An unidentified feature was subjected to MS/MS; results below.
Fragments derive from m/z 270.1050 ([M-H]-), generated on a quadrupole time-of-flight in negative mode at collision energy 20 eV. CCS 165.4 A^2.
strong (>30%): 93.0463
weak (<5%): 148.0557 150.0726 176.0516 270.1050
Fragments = 93.0463 C5H5N2-
Formula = C15H14FN3O
Rdbe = 10
Smiles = O=C(Nc1ccncc1)NC1CC1c1ccc(F)cc1
